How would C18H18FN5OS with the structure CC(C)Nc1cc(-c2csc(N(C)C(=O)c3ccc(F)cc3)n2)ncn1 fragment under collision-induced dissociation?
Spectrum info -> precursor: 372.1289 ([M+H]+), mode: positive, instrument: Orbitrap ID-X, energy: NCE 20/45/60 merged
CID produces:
123.0240 1.000, 372.1287 0.322, 136.0557 0.255, 113.0396 0.079
